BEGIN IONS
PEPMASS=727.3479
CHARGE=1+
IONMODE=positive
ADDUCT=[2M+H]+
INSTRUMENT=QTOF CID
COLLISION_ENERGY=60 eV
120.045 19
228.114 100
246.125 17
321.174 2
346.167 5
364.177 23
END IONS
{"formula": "C20H21N5O2", "rdbe": "13", "groups": "amide, benzene ring", "smiles": "Cc1nc(C(=O)Nc2ccc(C(N)=O)cc2)nn1-c1ccccc1C(C)C"}
